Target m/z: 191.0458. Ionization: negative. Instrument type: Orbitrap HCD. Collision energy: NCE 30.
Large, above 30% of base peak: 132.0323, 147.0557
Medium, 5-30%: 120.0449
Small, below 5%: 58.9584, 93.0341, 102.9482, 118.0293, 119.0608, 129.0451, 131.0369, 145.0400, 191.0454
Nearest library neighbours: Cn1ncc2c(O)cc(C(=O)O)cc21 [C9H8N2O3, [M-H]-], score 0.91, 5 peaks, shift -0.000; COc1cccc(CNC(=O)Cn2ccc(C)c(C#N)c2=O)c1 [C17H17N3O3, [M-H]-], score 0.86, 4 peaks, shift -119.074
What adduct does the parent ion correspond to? [M-H]-
Formula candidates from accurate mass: C7H10F2N2S (-1.0 ppm), C9H8N2O3 (-2.2 ppm)
Which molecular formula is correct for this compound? C9H8N2O3
Proposed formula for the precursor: C9H7N2O3-
Peak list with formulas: 147.0557 C8H7N2O-, 145.0400 C8H5N2O-, 132.0323 C7H4N2O-
Which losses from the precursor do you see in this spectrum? CO2 (carbon dioxide) to 147.0557; CH2O2 (formic acid (or H2O + CO)) to 145.0400
Identify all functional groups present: carboxylic acid, phenol, benzene ring, pyrazole
So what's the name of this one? 7-hydroxy-1-methyl-1H-indazole-5-carboxylic acid
In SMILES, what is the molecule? Cn1ncc2cc(C(=O)O)cc(O)c21
